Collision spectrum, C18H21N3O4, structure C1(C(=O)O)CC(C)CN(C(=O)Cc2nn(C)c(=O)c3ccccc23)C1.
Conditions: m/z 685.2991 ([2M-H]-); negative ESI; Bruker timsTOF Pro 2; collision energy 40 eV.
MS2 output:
Tall (above 30% of base peak): m/z 342.146, 142.087
Medium (5-30%): m/z 199.051
Short (below 5%): m/z 173.072
CCS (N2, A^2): 249.9
